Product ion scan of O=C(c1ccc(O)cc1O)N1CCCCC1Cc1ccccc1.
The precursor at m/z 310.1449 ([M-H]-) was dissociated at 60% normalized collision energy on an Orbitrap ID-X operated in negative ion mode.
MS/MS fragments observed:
SMALL PEAKS, up to 5% at m/z 65.003 [C4HO-], 49.008.
MID-SIZE PEAKS, 5 to 30% at m/z 135.008 [C7H3O3-], 41.003 [C2HO-].
BIG PEAKS, over 30% at m/z 91.018 [C6H3O-].
